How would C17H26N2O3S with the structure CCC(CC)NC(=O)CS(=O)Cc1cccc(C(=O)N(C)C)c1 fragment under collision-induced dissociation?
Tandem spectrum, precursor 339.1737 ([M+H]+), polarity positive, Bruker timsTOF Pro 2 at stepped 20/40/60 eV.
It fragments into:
m/z:72.046; ab:3
m/z:89.040; ab:3
m/z:90.047; ab:14
m/z:91.055; ab:20
m/z:118.042; ab:20
m/z:119.050; ab:34
m/z:149.006; ab:4
m/z:162.093; ab:13
m/z:163.100; ab:100
m/z:180.103; ab:3
m/z:194.064; ab:4
m/z:339.175; ab:27
